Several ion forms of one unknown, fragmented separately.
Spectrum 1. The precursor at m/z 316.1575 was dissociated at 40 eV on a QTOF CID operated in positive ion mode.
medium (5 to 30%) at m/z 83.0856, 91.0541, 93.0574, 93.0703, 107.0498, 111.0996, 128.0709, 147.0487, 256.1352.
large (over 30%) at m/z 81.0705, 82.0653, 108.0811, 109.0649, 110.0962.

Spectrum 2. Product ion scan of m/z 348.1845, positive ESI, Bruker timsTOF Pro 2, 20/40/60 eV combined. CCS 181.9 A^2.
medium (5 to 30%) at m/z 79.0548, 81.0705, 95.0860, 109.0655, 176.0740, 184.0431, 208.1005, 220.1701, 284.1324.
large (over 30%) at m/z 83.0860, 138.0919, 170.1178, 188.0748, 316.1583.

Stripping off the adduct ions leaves 347.1764 from 316.1575 as [M+H-CH3OH]+, 347.1772 from 348.1845 as [M+H]+.
Formula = C16H29NO5S
Fragments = from the [M+H]+ precursor, 316.1583 C15H26NO4S+; 188.0748 C8H14NO2S+; 170.1178 C9H16NO2+; 138.0919 C8H12NO+; 83.0860 C6H11+
Smiles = COC(=O)C1CC12CCN(S(=O)(=O)CC(CC(C)C)OC)CC2
Name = methyl 6-(2-methoxy-4-methylpentanesulfonyl)-6-azaspiro[2.5]octane-1-carboxylate
